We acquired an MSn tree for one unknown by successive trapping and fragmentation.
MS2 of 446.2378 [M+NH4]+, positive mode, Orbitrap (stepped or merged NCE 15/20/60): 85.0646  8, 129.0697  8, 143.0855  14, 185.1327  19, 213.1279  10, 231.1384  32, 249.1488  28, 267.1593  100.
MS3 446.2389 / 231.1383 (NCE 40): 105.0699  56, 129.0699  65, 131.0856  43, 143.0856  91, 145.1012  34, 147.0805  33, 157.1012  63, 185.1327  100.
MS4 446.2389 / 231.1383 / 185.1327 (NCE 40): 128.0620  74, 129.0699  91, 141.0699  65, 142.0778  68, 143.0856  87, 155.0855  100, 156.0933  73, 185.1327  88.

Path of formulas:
C21H36NO9+, minus C6H17NO7 gives C15H19O2+, minus CH2O2 gives C14H17+
Q: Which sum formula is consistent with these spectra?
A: C21H32O9
Q: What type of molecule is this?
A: Prenol lipids / Terpene lactones
Q: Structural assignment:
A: C1(C)=C(C(C)CCCOC2OC(CO)C(O)C(O)C2O)C(O)C2C(=C)C(=O)OC2C1
